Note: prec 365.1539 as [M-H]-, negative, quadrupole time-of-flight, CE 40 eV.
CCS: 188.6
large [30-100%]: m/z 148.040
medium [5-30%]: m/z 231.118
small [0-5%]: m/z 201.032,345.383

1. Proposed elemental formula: C18H26N2O4S
2. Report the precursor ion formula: C18H25N2O4S-
3. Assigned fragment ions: 231.118 C10H19N2O2S-, 148.040 C8H6NO2-
4. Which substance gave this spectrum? N-cyclopentyl-1-[2-(4-hydroxyphenyl)acetyl]piperidine-3-sulfonamide
5. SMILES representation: O=C(Cc1ccc(O)cc1)N1CCCC(S(=O)(=O)NC2CCCC2)C1
